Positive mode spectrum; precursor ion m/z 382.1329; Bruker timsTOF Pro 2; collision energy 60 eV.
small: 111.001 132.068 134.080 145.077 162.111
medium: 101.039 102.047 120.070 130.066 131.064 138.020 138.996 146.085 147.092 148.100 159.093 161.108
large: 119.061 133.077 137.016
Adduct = [M+H]+
Neutral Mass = 381.1244
Precursor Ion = C21H21ClN3O2+
Fragments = 161.108 C10H13N2+, 148.100 C9H12N2+, 102.047 C8H6+
Formula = C21H20ClN3O2
Rdbe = 13
Groups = amide, aniline nitrogen, benzene ring, aryl chloride
Smiles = CC(=O)N1CCCN(Cc2ncc(-c3ccccc3Cl)o2)c2ccccc21
Name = 1-(5-{[5-(2-chlorophenyl)-1,3-oxazol-2-yl]methyl}-2,3,4,5-tetrahydro-1H-1,5-benzodiazepin-1-yl)ethan-1-one
